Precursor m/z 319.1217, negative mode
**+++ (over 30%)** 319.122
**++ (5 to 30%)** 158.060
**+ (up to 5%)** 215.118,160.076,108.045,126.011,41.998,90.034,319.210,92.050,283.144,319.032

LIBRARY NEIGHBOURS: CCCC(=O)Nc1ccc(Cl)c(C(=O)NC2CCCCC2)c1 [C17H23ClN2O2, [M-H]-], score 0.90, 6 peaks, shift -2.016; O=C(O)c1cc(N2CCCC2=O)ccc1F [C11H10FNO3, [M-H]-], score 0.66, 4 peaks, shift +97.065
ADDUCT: [M-H]-
CANDIDATE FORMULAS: C17H21ClN2O2 (-0.6 ppm), C7H19ClF2N8O2 (+0.7 ppm), C12H22Cl2N6 (+2.1 ppm), C11H22F2O8 (+2.2 ppm), C10H21ClN8S (-2.7 ppm); 23 CHNOPSFCl formulas within 5 ppm
FORMULA: C17H21ClN2O2
PRECURSOR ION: C17H20ClN2O2-
SMILES: O=C(NC1CCCCC1)c1cc(NC(=O)C2CC2)ccc1Cl
INSTRUMENT: Orbitrap ID-X
COLLISION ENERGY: stepped or merged NCE 20/60
